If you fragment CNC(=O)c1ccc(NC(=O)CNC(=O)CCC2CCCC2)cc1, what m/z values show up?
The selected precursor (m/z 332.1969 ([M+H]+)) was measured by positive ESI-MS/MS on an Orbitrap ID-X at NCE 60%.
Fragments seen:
m/z (Th) = 55.0540; 58.0284; 69.0695; 79.0538; 81.0695; 92.0491; 94.0647; 97.1007; 107.0851; 120.0439; 125.0956; 151.0861
RA = 21; 10; 3; 40; 8; 5; 24; 6; 21; 100; 3; 26
label = C4H7+; C2H4NO+; C5H9+; C6H7+; C6H9+; C6H6N+; C6H8N+; C7H13+; C8H11+; C7H6NO+; C8H13O+; C8H11N2O+
